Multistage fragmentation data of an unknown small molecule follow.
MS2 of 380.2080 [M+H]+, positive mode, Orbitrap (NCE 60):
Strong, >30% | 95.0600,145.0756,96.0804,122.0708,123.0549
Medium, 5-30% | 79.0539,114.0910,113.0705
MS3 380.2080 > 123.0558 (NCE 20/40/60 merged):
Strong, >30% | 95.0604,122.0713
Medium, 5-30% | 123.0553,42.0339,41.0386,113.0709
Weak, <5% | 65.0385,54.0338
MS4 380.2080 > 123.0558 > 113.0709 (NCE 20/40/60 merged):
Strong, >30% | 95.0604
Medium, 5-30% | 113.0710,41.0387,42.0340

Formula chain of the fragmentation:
C21H26N5O2+ -(C15H19N3O)-> C6H7N2O+
Formula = C21H25N5O2
Smiles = Cc1cc(CC(=O)NC2CC(Cn3ccnc3-c3ccccc3)CC2O)n[nH]1
